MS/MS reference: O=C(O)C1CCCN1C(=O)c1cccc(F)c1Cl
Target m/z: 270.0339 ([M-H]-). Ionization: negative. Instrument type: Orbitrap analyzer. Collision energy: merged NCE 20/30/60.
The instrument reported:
[41.9981 5 = CNO-, 128.9908 55 = C6H3ClF-, 161.0401 3 = C10H6FO-, 162.0354 6, 170.0604 4 = C11H8NO-, 190.0667 9 = C11H9FNO-, 270.0330 100 = C12H10ClFNO3-]
